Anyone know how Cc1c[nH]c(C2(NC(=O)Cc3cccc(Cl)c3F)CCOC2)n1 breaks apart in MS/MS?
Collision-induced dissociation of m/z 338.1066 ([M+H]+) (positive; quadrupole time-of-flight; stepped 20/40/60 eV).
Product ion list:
# above 30% of base peak
338.107 151.087 123.092
# 5-30%
143.007 123.056 122.084 121.077 109.077
